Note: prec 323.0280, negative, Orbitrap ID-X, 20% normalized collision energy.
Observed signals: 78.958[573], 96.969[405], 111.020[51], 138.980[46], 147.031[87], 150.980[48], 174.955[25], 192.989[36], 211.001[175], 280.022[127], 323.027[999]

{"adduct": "[M-H]-", "neutral_mass": "324.0359", "precursor_ion": "C9H12N2O9P-", "fragments": "280.022 C8H11NO8P-, 211.001 C5H8O7P-, 150.980 C3H4O5P-, 138.980 C2H4O5P-, 111.020 C4H3N2O2-, 96.969 H2O4P-, 78.958 O3P-", "diagnostic_ions": "96.969 = dihydrogen phosphate; 78.958 = metaphosphate", "formula": "C9H13N2O9P", "rdbe": "5", "class": "Pyrimidine ribonucleotides", "np_class": "Carbohydrates; Nucleosides; Pyrimidine nucleos(t)ides", "groups": "alcohol; phosphate; pyrimidine", "smiles": "O=c1ccn(C2OC(COP(=O)(O)O)C(O)C2O)c(=O)[nH]1", "name": "Uridine 5'-monophosphate", "reported_from": "Homo sapiens, Caenorhabditis elegans, Escherichia coli"}
